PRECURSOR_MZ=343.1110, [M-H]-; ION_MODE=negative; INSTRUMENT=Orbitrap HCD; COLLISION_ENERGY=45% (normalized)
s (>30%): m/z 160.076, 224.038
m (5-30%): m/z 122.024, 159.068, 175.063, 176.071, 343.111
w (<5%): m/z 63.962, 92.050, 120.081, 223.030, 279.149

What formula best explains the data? C18H20N2O3S
Best-matching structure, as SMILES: Cc1cccc(C)c1NS(=O)(=O)c1ccc(NC(=O)C2CC2)cc1
